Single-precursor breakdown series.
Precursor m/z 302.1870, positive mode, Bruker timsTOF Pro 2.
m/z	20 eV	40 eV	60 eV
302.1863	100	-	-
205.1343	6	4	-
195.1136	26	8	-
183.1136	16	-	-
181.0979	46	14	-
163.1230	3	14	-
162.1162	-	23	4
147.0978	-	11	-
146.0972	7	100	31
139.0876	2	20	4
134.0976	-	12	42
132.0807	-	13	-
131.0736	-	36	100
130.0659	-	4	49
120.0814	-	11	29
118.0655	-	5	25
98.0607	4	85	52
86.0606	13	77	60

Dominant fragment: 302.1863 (C17H24N3O2+) at low energy, 131.0736 (C9H9N+) at high energy.
- State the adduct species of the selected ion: [M+H]+
- Fragment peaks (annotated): 195.1136 C10H15N2O2+, 183.1136 C9H15N2O2+, 181.0979 C9H13N2O2+, 163.1230 C10H15N2+, 162.1162 C10H14N2+, 146.0972 C10H12N+, 139.0876 C7H11N2O+, 134.0976 C9H12N+
- What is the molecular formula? C17H23N3O2
- Propose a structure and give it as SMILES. CN1CCN(C(=O)CC2CCCC(=O)N2)Cc2ccccc21
